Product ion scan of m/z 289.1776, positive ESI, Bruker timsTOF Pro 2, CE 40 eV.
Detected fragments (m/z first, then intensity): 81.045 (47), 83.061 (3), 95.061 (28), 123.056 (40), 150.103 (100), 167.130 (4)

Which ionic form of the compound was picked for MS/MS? [M+H]+. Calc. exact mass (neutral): 288.1699. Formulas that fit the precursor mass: C16H23F3O (+0.8 ppm), C14H20N6O (+1.6 ppm), C11H21FN6O2 (-2.4 ppm), C13H24N2O5 (+6.3 ppm), C18H24O3 (-7.7 ppm); 14 CHNOPSFCl formulas within 10 ppm. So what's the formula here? C14H20N6O. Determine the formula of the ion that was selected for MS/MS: C14H21N6O+. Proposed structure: CCc1nc2n(n1)CCCC2NC(=O)CCc1c[nH]cn1. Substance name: N-{2-ethyl-5H,6H,7H,8H-[1,2,4]triazolo[1,5-a]pyridin-8-yl}-3-(1H-imidazol-4-yl)propanamide.
